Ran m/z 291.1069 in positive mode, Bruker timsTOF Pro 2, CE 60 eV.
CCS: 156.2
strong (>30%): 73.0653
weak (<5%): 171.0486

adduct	[M+H]+
formula	C11H13F3N4O2
fragments	73.0653 C4H9O+
groups	methoxy; pyrazole; trifluoromethyl
smiles	CC(C)(OC)c1nc(-c2cn(C)nc2C(F)(F)F)no1
